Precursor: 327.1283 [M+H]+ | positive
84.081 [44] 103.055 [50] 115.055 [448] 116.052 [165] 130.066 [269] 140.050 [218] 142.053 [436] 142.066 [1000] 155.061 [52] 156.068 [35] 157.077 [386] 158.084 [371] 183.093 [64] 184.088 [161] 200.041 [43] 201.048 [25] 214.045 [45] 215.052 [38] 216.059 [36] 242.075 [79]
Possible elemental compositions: C17H18N4OS (+2.7 ppm), C16H20ClFN2O2 (+4.0 ppm), C10H15FN10S (+7.5 ppm); 53 CHNOPSFCl formulas within 10 ppm. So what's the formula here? C17H18N4OS. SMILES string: Cc1cc2nnc(SC(C)C(=O)NC3CC3)n2c2ccccc12. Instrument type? Bruker timsTOF Pro 2. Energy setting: 60 eV. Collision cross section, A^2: 175.2.
